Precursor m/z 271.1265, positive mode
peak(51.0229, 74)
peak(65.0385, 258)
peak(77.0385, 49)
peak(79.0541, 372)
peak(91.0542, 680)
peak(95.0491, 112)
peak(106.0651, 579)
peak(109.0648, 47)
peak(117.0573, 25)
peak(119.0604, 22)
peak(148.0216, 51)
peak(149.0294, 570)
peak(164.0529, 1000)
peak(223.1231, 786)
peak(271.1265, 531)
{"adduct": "[M+H]+", "neutral_mass": "270.1191", "candidate_formulas": "C16H18N2S (+0.6 ppm), C15H20ClFO (+2.0 ppm), C6H16F2N8S (+2.0 ppm), C12H21ClF2O2 (-2.2 ppm), C13H16F2N2O2 (+4.6 ppm); 11 CHNOPSFCl formulas within 5 ppm", "formula": "C16H18N2S", "fragments": "223.1231 C15H15N2+, 164.0529 C9H10NS+, 149.0294 C8H7NS+, 148.0216 C8H6NS+, 106.0651 C7H8N+, 91.0542 C7H7+, 79.0541 C6H7+, 77.0385 C6H5+", "smiles": "CSC(=Nc1ccc(C)cc1)Nc1ccc(C)cc1", "instrument": "Orbitrap ID-X, MSn scans merged into one pseudo-MS2", "collision_energy": "NCE 20/30/40/60 merged"}
